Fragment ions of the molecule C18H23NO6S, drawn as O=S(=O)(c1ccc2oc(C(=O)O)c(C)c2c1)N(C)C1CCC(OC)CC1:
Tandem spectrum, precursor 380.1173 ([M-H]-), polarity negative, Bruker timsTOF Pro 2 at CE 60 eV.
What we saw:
DOMINANT, 30-100% | 130.0421 [C9H6O-]; 145.0295 [C9H5O2-]; 146.0368 [C9H6O2-]
INTERMEDIATE, 5-30% | 102.0470 [C8H6-]; 165.0014 [C8H5O2S-]
Ion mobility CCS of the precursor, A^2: 210.2
